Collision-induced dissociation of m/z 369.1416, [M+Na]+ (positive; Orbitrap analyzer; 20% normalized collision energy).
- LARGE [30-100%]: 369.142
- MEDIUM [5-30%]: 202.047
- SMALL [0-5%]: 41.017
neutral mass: 346.1529
candidate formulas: C18H22N2O5 (-1.4 ppm), C12H23N6O4P (+1.6 ppm), C9H24FN6O5P (-1.7 ppm), C13H25F3N2O3S (-4.1 ppm), C12H27ClN2O7 (+4.9 ppm); 32 CHNOPSFCl formulas within 5 ppm
formula: C18H22N2O5
precursor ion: C18H22N2NaO5+
fragments: 202.047 C9H9NNaO3+
smiles: COc1ccccc1OCCNC(=O)Cn1cc(OC)c(=O)cc1C
